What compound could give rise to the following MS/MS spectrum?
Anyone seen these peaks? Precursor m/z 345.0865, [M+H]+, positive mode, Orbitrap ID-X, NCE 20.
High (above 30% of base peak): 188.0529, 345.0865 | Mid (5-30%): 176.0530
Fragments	188.0529 C11H10NS+; 176.0530 C10H10NS+
Formula	C18H14F2N2OS
Groups	amide, benzene ring, thiazole, aryl fluoride
Smiles	Cc1csc(-c2ccc(CNC(=O)c3cc(F)cc(F)c3)cc2)n1
Name	3,5-DIFLUORO-N-{[4-(4-METHYL-1,3-THIAZOL-2-YL)PHENYL]METHYL}BENZAMIDE
